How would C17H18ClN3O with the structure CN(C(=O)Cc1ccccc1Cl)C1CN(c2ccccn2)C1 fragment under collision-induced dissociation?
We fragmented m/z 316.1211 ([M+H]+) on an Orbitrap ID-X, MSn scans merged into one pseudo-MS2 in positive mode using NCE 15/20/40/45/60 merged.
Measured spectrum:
Mass	Relative [%]	annotation
316.1208	100	C17H19ClN3O+
133.0758	62	C8H9N2+
78.0337	16	C5H4N+
125.0151	15	C7H6Cl+
96.0442	9	C5H6NO+
107.0602	8	C6H7N2+
151.0865	6
298.1105	5	C17H17ClN3+
51.0229	5	C4H3+
70.0649	5	C4H8N+
132.0680	4	C8H8N2+
134.0598	4	C8H8NO+
164.1181	3	C9H14N3+
116.0493	3	C8H6N+
131.0602	3	C8H7N2+
44.0493	3	C2H6N+
